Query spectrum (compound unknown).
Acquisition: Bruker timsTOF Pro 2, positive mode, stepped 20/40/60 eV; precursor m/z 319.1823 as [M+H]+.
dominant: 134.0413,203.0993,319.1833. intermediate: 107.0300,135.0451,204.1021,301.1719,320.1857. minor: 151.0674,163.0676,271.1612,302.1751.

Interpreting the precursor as [M+H]+ gives M = 319.1823 - 1.0073, i.e. 318.1750 Da.
How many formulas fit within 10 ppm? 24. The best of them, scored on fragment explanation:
C19H27O2P +0.5 ppm, 57%
C18H23FN2O2 +2.1 ppm, 94%
C8H21F3N8O2 +3.4 ppm, 52%
C11H20F2N8O +6.9 ppm, 60%
C13H26N4O3S +7.7 ppm, 84%
C13H26N4O3S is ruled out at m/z 107.0300, a fragment that C18H23FN2O2 explains as C7H4F+.
Formula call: C18H23FN2O2 | +2.1 ppm | RDBE 8
Observed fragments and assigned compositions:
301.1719 C18H22FN2O+, loss of water (H2O)
203.0993 C12H12FN2+, loss of C6H12O2
163.0676 C9H8FN2+, loss of C9H16O2
134.0413 C8H5FN+, loss of C10H19NO2
107.0300 C7H4F+, loss of C11H20N2O2
Annotated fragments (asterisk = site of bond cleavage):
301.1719 *C1(C)CCOCC1C1CCCN1Cc1cc(F)ccc1C#N
203.0993 *C1CCCN1Cc1cc(F)ccc1C#N
163.0676 *CN(*)Cc1cc(F)ccc1C#N
134.0413 *Cc1cc(F)ccc1C#N
Our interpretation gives 4-fluoro-2-{[2-(4-hydroxy-4-methyloxan-3-yl)pyrrolidin-1-yl]methyl}benzonitrile (C18H23FN2O2): CC1(O)CCOCC1C1CCCN1Cc1cc(F)ccc1C#N
